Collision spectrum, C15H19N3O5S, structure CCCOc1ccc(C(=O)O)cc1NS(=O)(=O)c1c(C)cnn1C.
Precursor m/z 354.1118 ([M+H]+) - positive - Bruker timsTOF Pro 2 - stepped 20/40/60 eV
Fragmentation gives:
peak_mz | Height
96.0451 | 111
97.0767 | 186
124.0400 | 275
135.0320 | 121
136.0404 | 167
152.0349 | 244
153.0427 | 643
195.0895 | 569
197.9862 | 207
294.0551 | 146
336.1018 | 1000
354.1120 | 343
Collision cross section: 179.3
